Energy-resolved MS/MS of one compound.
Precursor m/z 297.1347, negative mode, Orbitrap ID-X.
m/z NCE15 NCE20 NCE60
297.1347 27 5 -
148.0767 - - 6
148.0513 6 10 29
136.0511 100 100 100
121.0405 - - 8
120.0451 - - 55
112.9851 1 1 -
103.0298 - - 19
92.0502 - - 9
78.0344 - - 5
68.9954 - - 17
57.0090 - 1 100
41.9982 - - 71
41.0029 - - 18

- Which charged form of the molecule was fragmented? [M-H]-
- Fragmentation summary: 148.0513 C7H6N3O-; 136.0511 C6H6N3O-; 103.0298 C6H3N2-; 57.0090 CHN2O-; 41.9982 CNO-; 41.0029 C2HO-
- Molecular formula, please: C16H18N4O2
- Assign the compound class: Organoheterocyclic compounds > Pyridines and derivatives > Pyridinecarboxylic acids and derivatives
- SMILES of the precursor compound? O=C(CCNNC(=O)c1ccncc1)NCc1ccccc1
- Compound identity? Nialamide
